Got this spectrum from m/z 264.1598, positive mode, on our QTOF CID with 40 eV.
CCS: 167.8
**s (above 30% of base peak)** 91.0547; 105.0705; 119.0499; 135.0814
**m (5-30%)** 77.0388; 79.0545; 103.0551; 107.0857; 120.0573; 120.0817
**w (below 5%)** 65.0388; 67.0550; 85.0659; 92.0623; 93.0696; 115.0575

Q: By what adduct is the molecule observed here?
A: [M+H]+
Q: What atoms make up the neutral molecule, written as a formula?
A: C15H21NO3
Q: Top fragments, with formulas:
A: 135.0814 C9H11O+; 105.0705 C8H9+; 91.0547 C7H7+
Q: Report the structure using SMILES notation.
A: COCc1ccc(CNC(=O)C2CCOCC2)cc1
Q: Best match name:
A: N-{[4-(methoxymethyl)phenyl]methyl}oxane-4-carboxamide
